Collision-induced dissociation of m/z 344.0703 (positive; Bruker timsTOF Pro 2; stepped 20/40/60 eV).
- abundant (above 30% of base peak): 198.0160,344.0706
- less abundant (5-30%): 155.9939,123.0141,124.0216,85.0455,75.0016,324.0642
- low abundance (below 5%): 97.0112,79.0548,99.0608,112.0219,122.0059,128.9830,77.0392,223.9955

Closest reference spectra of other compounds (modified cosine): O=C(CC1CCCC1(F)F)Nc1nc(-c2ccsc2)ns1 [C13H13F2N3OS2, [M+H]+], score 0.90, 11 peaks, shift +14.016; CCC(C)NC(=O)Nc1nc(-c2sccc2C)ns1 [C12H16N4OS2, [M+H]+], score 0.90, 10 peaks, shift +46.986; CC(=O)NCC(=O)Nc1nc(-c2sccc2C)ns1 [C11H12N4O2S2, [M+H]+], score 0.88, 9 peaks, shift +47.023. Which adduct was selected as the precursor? [M+H]+. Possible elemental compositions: C14H15F2N3OS2 (+1.6 ppm), C11H20Cl2N3O3P (+3.2 ppm), C9H7F6N7O (+4.1 ppm), C9H17ClF3NO7 (-4.5 ppm); 98 CHNOPSFCl formulas within 10 ppm. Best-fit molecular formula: C14H15F2N3OS2. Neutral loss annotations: FH (hydrogen fluoride) to 324.0642. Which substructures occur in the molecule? amide, thiophene. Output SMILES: Cc1ccsc1-c1nsc(NC(=O)CC2CCCC2(F)F)n1.
